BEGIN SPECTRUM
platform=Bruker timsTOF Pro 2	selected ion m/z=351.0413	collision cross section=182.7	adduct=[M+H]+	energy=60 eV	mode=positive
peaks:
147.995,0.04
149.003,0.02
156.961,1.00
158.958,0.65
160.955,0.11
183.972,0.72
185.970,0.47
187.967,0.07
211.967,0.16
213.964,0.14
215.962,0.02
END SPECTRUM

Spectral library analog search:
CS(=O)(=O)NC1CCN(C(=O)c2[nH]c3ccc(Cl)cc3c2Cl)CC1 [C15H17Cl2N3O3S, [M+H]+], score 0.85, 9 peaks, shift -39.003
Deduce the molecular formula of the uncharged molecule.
C15H12Cl2N4O2
Ion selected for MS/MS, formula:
C15H13Cl2N4O2+
Sum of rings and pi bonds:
11
SMILES:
O=C(NCc1nc(C2CC2)no1)c1[nH]c2ccc(Cl)cc2c1Cl
